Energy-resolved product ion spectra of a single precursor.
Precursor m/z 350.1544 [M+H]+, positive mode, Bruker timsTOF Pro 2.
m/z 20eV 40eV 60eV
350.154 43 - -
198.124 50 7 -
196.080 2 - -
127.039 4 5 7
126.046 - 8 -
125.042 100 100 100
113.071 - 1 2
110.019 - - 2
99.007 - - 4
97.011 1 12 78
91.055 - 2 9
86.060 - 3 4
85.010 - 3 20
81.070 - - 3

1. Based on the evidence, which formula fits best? C17H23N3O3S
2. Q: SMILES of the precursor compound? CC(C)c1nnc(C2CN(C(=O)C(C)(C)c3cccs3)CCO2)o1
3. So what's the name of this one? 2-methyl-1-{2-[5-(propan-2-yl)-1,3,4-oxadiazol-2-yl]morpholin-4-yl}-2-(thiophen-2-yl)propan-1-one
